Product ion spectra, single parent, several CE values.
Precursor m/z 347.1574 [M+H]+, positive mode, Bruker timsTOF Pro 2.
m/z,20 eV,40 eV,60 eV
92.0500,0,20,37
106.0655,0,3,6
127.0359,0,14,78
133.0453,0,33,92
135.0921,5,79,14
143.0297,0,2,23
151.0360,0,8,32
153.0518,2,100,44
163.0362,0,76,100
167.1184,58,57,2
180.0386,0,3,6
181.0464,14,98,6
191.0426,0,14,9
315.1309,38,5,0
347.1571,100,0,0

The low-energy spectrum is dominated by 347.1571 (C19H21F2N2O2+), the high-energy spectrum by 163.0362 (C10H5F2+).
Question: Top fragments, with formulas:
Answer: 315.1309 C18H17F2N2O+; 181.0464 C10H7F2O+; 167.1184 C9H15N2O+; 163.0362 C10H5F2+; 153.0518 C9H7F2+; 151.0360 C9H5F2+; 143.0297 C10H4F+; 135.0921 C8H11N2+
Question: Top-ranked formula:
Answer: C19H20F2N2O2
Question: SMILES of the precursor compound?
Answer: Fc1cc(F)ccc1C1CC1C(=O)N(CCOC)Cc1ccccn1
Question: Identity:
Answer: 2-(2,4-difluorophenyl)-N-(2-methoxyethyl)-N-[(pyridin-2-yl)methyl]cyclopropane-1-carboxamide
